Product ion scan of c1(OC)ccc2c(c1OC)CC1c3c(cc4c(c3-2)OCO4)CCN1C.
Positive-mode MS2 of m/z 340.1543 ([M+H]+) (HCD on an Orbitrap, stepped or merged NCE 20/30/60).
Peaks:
30-100%: 309.1124
5-30%: 235.0755 236.0833 248.0833 251.0704 251.1066 265.0861 278.0942 279.0655 279.1019 293.0812 294.0890 340.1545
0-5%: 207.0805 263.0704 277.0863
